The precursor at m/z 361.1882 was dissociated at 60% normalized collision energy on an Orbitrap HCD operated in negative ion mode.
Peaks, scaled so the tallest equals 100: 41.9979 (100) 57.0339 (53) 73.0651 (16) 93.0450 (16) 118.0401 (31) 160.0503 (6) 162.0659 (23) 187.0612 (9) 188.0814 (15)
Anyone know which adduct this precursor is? [M-H]-. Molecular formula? C18H26N4O4. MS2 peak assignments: 41.9979 CNO-. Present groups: amide, carbamate, pyridine. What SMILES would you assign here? CC(C)C(=O)Nc1ncccc1C(=O)NC1CN(C(=O)OC(C)(C)C)C1. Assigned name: tert-butyl 3-[2-(2-methylpropanamido)pyridine-3-amido]azetidine-1-carboxylate.
